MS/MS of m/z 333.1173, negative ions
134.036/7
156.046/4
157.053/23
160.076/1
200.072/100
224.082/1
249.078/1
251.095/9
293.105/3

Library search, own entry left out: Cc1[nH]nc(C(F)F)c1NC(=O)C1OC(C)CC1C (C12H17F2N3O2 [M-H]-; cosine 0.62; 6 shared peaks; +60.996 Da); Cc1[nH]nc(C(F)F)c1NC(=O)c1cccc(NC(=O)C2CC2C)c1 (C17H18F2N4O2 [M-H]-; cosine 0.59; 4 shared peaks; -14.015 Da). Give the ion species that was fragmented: [M-H]-. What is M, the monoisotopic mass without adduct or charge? 334.1241. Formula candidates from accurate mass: C16H16F2N4O2 (+1.3 ppm), C8H20F2N6O4S (+3.3 ppm), C19H15FN4O (+4.8 ppm), C9H13F3N10O (+5.9 ppm), C10H19ClN8O3 (-6.8 ppm); 69 CHNOPSFCl formulas within 10 ppm. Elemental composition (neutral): C16H16F2N4O2. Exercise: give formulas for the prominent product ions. 156.046 C10H6NO-, 134.036 C6H4N3O-. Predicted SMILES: c1c(C(=O)Nc2c(C(F)F)n[nH]c2C)ccc2c1CCN2C(C)=O. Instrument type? Bruker timsTOF Pro 2. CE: 40 eV. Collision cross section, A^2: 181.5.
